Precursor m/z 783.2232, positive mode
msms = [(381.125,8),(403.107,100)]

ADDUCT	[2M+Na]+
FORMULA	C21H17FN2O4
INSTRUMENT	Bruker timsTOF Pro 2
COLLISION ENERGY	40 eV
CCS	267.9
